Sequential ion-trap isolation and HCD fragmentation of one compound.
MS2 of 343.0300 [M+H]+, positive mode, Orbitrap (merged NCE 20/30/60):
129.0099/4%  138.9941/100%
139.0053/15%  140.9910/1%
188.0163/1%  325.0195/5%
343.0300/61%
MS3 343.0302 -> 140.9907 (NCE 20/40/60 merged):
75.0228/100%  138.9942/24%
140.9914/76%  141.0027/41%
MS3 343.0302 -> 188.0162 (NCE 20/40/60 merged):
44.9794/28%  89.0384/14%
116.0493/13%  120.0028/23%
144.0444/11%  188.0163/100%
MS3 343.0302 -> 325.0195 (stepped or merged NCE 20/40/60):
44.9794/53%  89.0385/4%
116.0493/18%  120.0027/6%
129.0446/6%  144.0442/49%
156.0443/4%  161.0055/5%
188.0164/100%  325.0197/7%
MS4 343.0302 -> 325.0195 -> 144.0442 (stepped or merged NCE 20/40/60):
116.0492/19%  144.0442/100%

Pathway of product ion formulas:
C17H12ClN2O2S+ -(C7H6ClNO)-> C10H6NOS+
C17H12ClN2O2S+ -(H2O)-> C17H10ClN2OS+
{"formula": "C17H11ClN2O2S", "smiles": "O=C(Nc1nc2c(s1)COc1ccccc1-2)c1ccccc1Cl"}
